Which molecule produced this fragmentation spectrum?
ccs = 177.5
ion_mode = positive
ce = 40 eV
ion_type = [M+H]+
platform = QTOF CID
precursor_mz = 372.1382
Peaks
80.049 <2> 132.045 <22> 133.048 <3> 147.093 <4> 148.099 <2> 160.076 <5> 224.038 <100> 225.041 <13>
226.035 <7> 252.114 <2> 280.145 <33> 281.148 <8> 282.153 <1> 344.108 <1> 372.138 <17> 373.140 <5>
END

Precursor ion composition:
C19H22N3O3S+
Which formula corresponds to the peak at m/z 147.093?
C9H11N2+
Neutral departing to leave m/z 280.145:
C2H4O2S
What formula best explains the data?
C19H21N3O3S
Rings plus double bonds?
11
Functional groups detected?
amide; aniline nitrogen; sulfonamide; benzene ring; pyridine; pyrrolidine
2D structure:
C1CC(c2ccncc2)N(C(=O)c2ccc(N3CCCS3(=O)=O)cc2)C1
